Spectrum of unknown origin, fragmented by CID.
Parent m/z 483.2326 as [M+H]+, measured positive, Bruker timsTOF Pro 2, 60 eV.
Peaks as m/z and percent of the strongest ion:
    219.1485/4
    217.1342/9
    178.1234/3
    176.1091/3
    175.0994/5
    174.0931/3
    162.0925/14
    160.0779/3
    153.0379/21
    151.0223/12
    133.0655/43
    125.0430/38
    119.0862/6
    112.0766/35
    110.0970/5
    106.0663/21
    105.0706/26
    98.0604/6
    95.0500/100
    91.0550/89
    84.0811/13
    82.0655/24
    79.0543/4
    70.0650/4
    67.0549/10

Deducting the [M+H]+ adduct from the precursor gives 483.2326 - 1.0073 = 482.2253 Da.
There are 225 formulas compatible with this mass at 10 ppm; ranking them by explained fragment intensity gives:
C24H35FN2O5S +0.5 ppm, 100%
C20H34N8O2S2 +1.5 ppm, 100%
C27H34N2O4S +2.9 ppm, 99%
C17H35FN8O3S2 -0.9 ppm, 98%
Fragments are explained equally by C27H34N2O4S and C20H34N8O2S2; identified formula C27H34N2O4S (+2.9 ppm, RDBE 12).
My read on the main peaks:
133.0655 C9H9O+, loss of C18H26N2O3S
125.0430 C7H9S+, loss of C20H26N2O4
112.0766 C6H10NO+, loss of C21H25NO3S
95.0500 C6H7O+, loss of C21H28N2O3S
91.0550 C7H7+, loss of C20H28N2O4S; benzyl/tropylium
Matched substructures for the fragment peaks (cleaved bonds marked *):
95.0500 *C(=O)C1(*)CCCC1
91.0550 *Cc1ccccc1
Structure: C1(C(=O)N2CCC(C(=O)NCc3ccccc3)CC2)(S(=O)(=O)c2cc(C)ccc2C)CCCC1 (C27H34N2O4S).
